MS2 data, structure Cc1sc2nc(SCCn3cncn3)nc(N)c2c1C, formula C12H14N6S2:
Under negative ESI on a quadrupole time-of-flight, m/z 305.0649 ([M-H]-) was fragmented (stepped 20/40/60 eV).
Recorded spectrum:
mz,intensity,formula
68.0254,25,C2H2N3-
124.0203,4,
176.0291,4,C8H6N3S-
178.0371,3,
178.0434,5,C8H8N3S-
210.0172,39,C8H8N3S2-
236.0323,100,C10H10N3S2-
305.0662,16,C12H13N6S2-
Ion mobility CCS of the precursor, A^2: 183.2
